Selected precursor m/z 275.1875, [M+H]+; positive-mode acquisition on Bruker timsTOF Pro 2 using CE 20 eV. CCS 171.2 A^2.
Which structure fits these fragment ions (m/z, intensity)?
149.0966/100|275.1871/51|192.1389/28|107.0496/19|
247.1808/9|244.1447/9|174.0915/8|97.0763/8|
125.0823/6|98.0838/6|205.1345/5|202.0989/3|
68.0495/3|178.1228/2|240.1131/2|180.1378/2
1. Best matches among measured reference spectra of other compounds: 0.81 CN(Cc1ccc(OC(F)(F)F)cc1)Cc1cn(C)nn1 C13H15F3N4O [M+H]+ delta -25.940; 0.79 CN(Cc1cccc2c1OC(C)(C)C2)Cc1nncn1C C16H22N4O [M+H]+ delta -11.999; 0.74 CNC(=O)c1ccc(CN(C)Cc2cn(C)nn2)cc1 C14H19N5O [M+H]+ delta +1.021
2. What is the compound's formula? C15H22N4O
3. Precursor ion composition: C15H23N4O+
4. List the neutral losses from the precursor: CH5N (methylamine) to 244.1447
5. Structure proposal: CC(C)Oc1cccc(CN(C)Cc2cn(C)nn2)c1
